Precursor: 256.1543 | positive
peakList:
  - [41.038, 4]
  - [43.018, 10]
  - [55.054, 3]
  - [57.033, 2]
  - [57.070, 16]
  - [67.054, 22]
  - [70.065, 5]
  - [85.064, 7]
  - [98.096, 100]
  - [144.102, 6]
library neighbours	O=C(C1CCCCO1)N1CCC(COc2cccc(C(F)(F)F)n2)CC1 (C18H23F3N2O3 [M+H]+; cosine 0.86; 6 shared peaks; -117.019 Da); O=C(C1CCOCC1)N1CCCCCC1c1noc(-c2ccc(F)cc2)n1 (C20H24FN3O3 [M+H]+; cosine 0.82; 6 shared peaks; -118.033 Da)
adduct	[M+H]+
neutral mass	255.1471
formula	C13H21NO4
precursor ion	C13H22NO4+
fragments	144.102 C7H14NO2+, 98.096 C6H12N+, 85.064 C5H9O+, 70.065 C4H8N+, 67.054 C5H7+, 57.070 C4H9+, 43.018 C2H3O+, 41.038 C3H5+
groups	carboxylic acid; amide; piperidine
smiles	CC1CCCN(C(=O)C2CCCOC2)C1C(=O)O
name	3-methyl-1-(oxane-3-carbonyl)piperidine-2-carboxylic acid
instrument	Orbitrap ID-X
collision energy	60% (normalized)
